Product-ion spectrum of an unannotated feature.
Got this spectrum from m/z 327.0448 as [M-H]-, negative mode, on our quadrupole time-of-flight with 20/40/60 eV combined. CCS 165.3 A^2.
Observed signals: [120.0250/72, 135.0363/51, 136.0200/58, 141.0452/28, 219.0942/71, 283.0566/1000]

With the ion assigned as [M-H]-, the free molecule has mass 327.0448 + 1.0073 = 328.0521.
98 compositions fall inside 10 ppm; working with C13H13FN2O5S (-2.6 ppm; RDBE 8).
Interpretation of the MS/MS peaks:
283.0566 C12H12FN2O3S-, loss of carbon dioxide (CO2)
120.0250 C7H3FN-, loss of C6H9NO5S
Fragment-to-structure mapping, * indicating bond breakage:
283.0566 *CC1COCCN1S(=O)(=O)c1ccc(C#N)c(F)c1
120.0250 *c1ccc(C#N)c(F)c1
Note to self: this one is N#Cc1ccc(S(=O)(=O)N2CCOCC2CC(=O)O)cc1F, C13H13FN2O5S.
